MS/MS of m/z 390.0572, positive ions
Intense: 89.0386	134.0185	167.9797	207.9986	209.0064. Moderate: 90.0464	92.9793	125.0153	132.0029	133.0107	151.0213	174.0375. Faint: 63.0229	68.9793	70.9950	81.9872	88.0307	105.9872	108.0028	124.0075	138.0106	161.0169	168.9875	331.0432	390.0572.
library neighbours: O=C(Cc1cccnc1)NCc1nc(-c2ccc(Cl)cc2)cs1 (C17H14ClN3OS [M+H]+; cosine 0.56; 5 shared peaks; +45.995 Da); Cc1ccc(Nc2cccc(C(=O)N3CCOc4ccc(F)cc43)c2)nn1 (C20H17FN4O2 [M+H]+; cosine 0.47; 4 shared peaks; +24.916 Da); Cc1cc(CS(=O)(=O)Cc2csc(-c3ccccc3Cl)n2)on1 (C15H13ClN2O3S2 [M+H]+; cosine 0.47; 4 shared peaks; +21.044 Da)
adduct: [M+H]+
neutral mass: 389.0489
formula: C19H16ClNO4S
diagnostic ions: 125.0153 = chlorobenzyl
smiles: Cc1cc(OCc2nc(-c3ccccc3Cl)cs2)ccc1OCC(=O)O
instrument: Orbitrap ID-X, MSn scans merged into one pseudo-MS2
collision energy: NCE 20/30/40/60 merged
